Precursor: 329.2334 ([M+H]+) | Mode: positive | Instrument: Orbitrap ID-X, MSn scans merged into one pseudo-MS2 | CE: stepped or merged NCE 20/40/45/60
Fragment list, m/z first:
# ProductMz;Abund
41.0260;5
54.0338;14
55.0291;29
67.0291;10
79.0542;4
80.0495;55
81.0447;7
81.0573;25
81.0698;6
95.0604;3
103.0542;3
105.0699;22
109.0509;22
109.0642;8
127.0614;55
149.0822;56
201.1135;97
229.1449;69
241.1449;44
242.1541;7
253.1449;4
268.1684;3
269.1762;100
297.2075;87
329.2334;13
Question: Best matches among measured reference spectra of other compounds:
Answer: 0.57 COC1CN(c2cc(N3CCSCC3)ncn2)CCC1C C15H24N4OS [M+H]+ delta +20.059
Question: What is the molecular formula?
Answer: C19H28N4O
Question: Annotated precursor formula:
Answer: C19H29N4O+
Question: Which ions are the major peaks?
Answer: 297.2075 C18H25N4+, 269.1762 C16H21N4+, 201.1135 C11H13N4+
Question: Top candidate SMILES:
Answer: n1nc(Cc2ccccc2C)n(CC)c1N1CCCC(C)(OC)C1
